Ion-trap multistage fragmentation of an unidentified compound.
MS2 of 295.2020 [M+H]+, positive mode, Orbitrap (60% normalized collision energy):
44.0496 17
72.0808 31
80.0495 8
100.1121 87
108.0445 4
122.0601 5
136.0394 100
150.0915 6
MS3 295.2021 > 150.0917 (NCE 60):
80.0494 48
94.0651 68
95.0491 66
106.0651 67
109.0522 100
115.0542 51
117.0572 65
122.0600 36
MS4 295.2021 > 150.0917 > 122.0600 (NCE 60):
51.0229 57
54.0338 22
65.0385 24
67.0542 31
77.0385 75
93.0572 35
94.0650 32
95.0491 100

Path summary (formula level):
C16H27N2O3+ -(C7H15NO2)-> C9H12NO+ -(C2H4)-> C7H8NO+
Formula: C16H26N2O3
Name: Propoxycaine
Smiles: N(CC)(CC)CCOC(=O)c1ccc(N)cc1OCCC
